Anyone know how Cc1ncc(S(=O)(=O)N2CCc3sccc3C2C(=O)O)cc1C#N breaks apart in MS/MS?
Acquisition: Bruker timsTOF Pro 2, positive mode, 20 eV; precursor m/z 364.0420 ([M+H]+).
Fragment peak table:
Ion m/z, Intensity
182.028, 100
364.043, 65
318.038, 24
136.022, 16
183.027, 11
210.034, 10
138.037, 4
155.016, 2
CCS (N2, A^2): 184.3
